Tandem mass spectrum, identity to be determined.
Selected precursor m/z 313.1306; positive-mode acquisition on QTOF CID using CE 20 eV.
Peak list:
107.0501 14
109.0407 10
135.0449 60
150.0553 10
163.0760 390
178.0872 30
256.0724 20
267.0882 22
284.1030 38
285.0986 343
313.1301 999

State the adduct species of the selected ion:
[M+H]+
Monoisotopic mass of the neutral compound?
312.1222
Annotated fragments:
285.0986 C14H13N4O3+; 163.0760 C10H11O2+; 135.0449 C8H7O2+
Anyone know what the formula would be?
C16H16N4O3
What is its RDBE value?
11
In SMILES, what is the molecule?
CCOC(=O)c1ccc(CNc2ncnc3onc(C)c23)cc1
